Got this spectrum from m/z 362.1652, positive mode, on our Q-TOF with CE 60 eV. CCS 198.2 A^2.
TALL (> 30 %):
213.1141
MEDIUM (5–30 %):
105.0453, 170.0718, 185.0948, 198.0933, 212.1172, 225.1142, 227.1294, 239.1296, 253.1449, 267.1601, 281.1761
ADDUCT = [M+H]+
FORMULA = C17H23N5O2S
SMILES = CCc1cc(N2CCC(CS(N)(=O)=O)CC2)nc(-c2ccncc2)n1
